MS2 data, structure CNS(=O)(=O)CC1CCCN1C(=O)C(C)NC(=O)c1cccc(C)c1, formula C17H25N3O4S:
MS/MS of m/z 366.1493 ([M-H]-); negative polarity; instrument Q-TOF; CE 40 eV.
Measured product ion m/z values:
63.9632 : 15; 64.9711 : 18; 82.0675 : 2; 91.0552 : 2; 92.9893 : 8; 93.9977 : 100; 108.0115 : 3; 128.0709 : 2; 134.0599 : 2; 134.0638 : 4; 188.0720 : 10; 205.0987 : 23
Ion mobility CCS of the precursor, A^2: 182.1
